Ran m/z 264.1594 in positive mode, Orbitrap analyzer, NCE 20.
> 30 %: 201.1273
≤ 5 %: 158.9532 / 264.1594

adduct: [M+NH4]+
neutral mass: 246.1256
candidate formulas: C15H18O3 (-0.1 ppm), C8H18N6OS (-2.9 ppm), C10H19ClN4O (+3.4 ppm), C9H19N4O2P (+4.1 ppm); 6 CHNOPSFCl formulas within 5 ppm
formula: C15H18O3
precursor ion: C15H22NO3+
fragments: 201.1273 C14H17O+
smiles: CC(C(=O)O)c1ccc(CC2CCCC2=O)cc1
name: Loxoprofen
